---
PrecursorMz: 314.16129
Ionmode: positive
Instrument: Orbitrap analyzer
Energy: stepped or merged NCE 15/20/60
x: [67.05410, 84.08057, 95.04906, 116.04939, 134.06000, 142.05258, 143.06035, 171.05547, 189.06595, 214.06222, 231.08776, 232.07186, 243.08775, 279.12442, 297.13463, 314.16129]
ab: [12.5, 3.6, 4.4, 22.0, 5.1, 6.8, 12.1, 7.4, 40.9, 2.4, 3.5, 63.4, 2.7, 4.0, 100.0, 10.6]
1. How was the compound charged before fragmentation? [M+H]+
2. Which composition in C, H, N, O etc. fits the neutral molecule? C16H19N5O2
3. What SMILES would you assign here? O=C(N)c1cc(C(=O)NCC(N)C2CC2)nn1-c1ccccc1
